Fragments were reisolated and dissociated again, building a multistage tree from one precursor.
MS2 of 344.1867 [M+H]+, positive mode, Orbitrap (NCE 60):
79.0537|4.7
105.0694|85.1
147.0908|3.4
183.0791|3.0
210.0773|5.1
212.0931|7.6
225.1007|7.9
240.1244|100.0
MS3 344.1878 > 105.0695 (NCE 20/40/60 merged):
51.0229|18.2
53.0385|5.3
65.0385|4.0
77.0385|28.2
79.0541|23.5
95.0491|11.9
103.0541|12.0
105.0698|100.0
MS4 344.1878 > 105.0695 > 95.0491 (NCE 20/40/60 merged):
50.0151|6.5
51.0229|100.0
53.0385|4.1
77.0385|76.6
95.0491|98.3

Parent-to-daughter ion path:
C21H22N5+ -(C13H13N5)-> C8H9+
Provide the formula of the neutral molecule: C21H21N5. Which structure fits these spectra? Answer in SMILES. CCc1ccc(Nc2ncnc3c2cnn3Cc2ccc(C)cc2)cc1. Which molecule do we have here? N-(4-ethylphenyl)-1-(4-methylbenzyl)-1H-pyrazolo[3,4-d]pyrimidin-4-amine.
